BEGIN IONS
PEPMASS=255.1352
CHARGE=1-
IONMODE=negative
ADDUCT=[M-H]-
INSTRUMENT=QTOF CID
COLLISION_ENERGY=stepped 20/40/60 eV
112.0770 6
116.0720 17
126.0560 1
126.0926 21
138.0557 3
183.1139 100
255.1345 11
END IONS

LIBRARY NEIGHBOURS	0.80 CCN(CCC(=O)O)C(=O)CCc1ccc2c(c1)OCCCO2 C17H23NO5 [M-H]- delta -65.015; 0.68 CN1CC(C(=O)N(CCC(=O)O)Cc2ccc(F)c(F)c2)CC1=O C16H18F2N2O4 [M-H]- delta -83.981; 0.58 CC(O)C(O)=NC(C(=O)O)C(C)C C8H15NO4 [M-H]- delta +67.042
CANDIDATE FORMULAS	C12H20N2O4 (+0.7 ppm), C9H21FN2O5 (-3.8 ppm), C15H19F3 (-5.5 ppm), C12H23ClF2O (+7.5 ppm); 11 CHNOPSFCl formulas within 10 ppm
FORMULA	C12H20N2O4
SMILES	CCN(CCC(=O)O)C(=O)C1CCN(C)C(=O)C1
NAME	3-[N-ethyl-1-(1-methyl-2-oxopiperidin-4-yl)formamido]propanoic acid
